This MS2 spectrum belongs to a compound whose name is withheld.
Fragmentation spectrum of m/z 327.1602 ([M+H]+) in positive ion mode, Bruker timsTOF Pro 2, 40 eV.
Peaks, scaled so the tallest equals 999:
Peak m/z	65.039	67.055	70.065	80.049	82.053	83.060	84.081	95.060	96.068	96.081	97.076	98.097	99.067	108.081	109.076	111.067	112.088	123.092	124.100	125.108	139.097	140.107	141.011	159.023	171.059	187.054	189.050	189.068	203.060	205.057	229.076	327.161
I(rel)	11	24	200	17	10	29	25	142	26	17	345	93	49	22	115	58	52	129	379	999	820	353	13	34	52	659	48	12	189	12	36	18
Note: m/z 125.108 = C7H13N2+
What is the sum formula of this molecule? C13H22N6O2S
SMILES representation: CCn1nc(C)c(S(=O)(=O)Nc2nc(C(C)C)nn2C)c1C
